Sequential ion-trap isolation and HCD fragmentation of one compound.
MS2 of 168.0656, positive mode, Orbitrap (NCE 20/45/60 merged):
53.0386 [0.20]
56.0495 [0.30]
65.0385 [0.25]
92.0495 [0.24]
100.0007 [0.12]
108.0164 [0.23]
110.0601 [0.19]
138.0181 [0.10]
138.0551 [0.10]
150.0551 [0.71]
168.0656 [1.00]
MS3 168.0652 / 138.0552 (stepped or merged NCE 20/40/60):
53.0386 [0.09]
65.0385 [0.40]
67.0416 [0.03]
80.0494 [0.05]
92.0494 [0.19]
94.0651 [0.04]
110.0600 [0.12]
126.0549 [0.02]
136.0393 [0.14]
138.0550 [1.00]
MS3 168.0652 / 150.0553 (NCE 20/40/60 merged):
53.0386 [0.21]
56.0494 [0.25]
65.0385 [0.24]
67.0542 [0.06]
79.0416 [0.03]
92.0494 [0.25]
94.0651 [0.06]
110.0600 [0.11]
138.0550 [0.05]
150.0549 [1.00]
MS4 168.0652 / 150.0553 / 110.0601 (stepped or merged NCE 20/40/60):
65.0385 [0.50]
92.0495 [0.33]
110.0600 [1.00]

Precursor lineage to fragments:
C8H10NO3+, minus CH2O gives C7H8NO2+
C8H10NO3+, minus H2O gives C8H8NO2+, minus C2O gives C6H8NO+
- How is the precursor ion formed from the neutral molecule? [M+H]+
- Formula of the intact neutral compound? C8H9NO3
- Molecular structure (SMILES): Cc1ccc(C(=O)O)c(=O)n1C
